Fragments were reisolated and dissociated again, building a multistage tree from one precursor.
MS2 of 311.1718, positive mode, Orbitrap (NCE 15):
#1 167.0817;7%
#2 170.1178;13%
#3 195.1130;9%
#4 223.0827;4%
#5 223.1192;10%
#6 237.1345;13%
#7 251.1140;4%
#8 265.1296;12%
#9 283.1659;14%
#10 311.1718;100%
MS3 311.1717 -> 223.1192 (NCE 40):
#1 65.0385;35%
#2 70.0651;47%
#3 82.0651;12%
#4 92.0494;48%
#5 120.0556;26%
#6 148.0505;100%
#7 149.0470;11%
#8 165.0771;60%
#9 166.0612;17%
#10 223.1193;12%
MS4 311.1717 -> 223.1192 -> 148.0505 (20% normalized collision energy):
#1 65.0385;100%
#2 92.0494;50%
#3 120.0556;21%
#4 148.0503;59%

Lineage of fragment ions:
C14H23N4O4+ -(C4H8O2)-> C10H15N4O2+ -(C3H9NO)-> C7H6N3O+
{"adduct": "[M+H]+", "formula": "C14H22N4O4", "smiles": "CCCOCC(=O)N1CCCC1c1n[nH]nc1C(=O)OCC"}
